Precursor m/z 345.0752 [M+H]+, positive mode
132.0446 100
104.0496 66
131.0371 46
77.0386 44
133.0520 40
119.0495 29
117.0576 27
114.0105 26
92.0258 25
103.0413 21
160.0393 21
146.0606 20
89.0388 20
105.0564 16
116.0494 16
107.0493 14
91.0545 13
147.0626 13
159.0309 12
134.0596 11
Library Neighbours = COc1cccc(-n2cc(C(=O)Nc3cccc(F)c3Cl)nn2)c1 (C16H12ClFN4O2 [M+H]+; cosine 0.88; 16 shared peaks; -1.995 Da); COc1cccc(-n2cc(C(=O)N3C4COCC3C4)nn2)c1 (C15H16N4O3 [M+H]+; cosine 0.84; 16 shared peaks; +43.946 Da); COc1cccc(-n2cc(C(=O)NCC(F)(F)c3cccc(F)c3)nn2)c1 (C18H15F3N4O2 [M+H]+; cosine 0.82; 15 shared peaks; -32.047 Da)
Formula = C16H13ClN4O3
Fragments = 114.0105 C5H5ClN+; 89.0388 C7H5+; 77.0386 C6H5+
Smiles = COc1cccc(-n2cc(C(=O)Nc3cccc(Cl)c3O)nn2)c1
Instrument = Bruker timsTOF Pro 2
Collision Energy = 60 eV
Ccs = 180.3
